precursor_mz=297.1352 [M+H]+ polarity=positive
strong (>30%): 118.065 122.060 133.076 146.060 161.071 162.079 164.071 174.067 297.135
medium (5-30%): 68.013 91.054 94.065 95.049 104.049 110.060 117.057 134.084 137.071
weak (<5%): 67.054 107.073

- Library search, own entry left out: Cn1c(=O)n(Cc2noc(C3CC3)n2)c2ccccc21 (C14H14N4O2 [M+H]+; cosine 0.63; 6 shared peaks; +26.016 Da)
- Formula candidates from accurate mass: C13H17FN4O3 (-1.8 ppm), C16H16N4O2 (+2.0 ppm), C8H17F5N4O2 (+2.6 ppm), C11H17ClN8 (+4.9 ppm); 16 CHNOPSFCl formulas within 5 ppm
- Which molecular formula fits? C16H16N4O2
- Any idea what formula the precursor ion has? C16H17N4O2+
- Are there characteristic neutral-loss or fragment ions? 91.054 = benzyl/tropylium
- Identify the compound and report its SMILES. Cc1cc(N=Nc2ccc3c(c2)CCC(=O)N3)c(N)cc1O
- Which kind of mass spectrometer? Orbitrap ID-X
- Energy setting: stepped or merged NCE 20/30/60
